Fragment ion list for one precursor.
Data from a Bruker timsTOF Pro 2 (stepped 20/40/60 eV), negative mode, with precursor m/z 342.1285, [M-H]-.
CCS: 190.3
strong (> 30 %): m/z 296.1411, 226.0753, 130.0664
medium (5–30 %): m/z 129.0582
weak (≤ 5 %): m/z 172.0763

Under [M-H]-, neutral M equals 342.1285 + 1.0073 = 343.1358 Da.
Elemental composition C18H21N3O2S (+1.0 ppm, RDBE 10), picked from 59 formulas within 10 ppm.
Fragment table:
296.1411 C17H18N3O2-, loss of CH2S
226.0753 C13H10N2O2-, loss of C5H10NS
172.0763 C11H10NO-, loss of C7H10N2OS
130.0664 C9H8N-, loss of C9H12N2O2S
129.0582 C9H7N-, loss of C9H13N2O2S
Conclusion: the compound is Cc1ccc2cc(C(=O)N3CSCC3C(=O)N3CCCC3)[nH]c2c1, formula C18H21N3O2S.
